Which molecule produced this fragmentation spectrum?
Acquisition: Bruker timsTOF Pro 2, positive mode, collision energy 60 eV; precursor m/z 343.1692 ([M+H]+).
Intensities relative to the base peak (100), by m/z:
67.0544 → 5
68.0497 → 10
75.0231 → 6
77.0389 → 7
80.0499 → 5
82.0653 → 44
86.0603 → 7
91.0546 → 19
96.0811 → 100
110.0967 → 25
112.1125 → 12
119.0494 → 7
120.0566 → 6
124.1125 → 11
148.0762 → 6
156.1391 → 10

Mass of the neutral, [M+H]+ basis: 343.1692 - 1.0073 = 342.1619 Da
54 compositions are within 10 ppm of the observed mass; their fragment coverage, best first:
C15H24FN4O2P -0.5 ppm, 100%
C14H20F2N6O2 +1.0 ppm, 100%
C16H26N2O4S +1.7 ppm, 100%
C17H19FN6O +4.3 ppm, 100%
The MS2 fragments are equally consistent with C16H26N2O4S and with C14H20F2N6O2; C16H26N2O4S is the formula (+1.7 ppm, RDBE 5).
Here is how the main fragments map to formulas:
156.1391 C9H18NO+, loss of C7H9NO3S
124.1125 C8H14N+, loss of C8H13NO4S
112.1125 C7H14N+, loss of C9H13NO4S
110.0967 C7H12N+, loss of C9H15NO4S
96.0811 C6H10N+, loss of C10H17NO4S
91.0546 C7H7+, loss of C9H20N2O4S
82.0653 C5H8N+, loss of C11H19NO4S
Structural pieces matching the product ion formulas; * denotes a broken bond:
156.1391 *CN1CCC(CO)(CCC)C1
112.1125 *N1CCC(*)(CCC)C1
110.0967 *N1CCC(*)(CCC)C1
Pretty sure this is 4-{2-[3-(hydroxymethyl)-3-propylpyrrolidin-1-yl]ethoxy}benzene-1-sulfonamide, C16H26N2O4S, SMILES CCCC1(CO)CCN(CCOc2ccc(S(N)(=O)=O)cc2)C1.
